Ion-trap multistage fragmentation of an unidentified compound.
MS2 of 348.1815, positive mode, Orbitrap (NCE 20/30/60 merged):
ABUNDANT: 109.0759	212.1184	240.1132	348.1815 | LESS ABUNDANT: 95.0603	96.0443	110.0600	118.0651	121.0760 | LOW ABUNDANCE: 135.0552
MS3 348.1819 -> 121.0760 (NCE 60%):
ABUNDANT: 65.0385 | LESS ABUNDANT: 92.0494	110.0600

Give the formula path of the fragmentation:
C20H22N5O+ -(C13H13N3O)-> C7H9N2+
Adduct: [M+H]+
Formula: C20H21N5O
Smiles: Cc1cccc(-c2nnc3n2CC(C(=O)Nc2cc(C)ccn2)CC3)c1
